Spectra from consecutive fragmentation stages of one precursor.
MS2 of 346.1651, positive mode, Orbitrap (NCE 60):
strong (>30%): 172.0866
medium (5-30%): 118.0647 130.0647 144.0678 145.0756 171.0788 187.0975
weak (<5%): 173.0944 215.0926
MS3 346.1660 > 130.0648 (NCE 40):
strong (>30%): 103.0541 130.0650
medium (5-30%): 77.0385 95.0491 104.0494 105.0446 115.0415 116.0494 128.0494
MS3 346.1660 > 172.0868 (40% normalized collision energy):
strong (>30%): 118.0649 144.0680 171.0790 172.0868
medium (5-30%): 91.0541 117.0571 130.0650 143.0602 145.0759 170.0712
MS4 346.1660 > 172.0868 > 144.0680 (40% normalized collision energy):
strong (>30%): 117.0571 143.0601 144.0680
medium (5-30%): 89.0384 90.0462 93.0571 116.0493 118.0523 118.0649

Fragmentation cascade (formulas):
C20H20N5O+ -(C11H12N4O)-> C9H8N+
C20H20N5O+ -(C10H10N2O)-> C10H10N3+ -(CH2N)-> C9H8N2+
Which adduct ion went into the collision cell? [M+H]+. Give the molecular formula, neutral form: C20H19N5O. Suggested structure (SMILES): Cn1nccc1-c1ccc(CNC(=O)Cn2ccc3ccccc32)cn1.
